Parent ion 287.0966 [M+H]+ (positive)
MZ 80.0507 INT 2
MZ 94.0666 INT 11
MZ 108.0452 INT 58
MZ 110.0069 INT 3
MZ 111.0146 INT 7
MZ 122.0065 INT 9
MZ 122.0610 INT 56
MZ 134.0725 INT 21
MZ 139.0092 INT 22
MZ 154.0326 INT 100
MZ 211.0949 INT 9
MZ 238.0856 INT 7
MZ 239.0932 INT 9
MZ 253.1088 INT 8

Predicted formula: C14H14N4OS. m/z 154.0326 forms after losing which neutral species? C7H7N3. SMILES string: COc1ccc(CSc2nnc(C)c(C)c2C#N)cn1. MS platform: Bruker timsTOF Pro 2. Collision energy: 40 eV. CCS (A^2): 169.6.
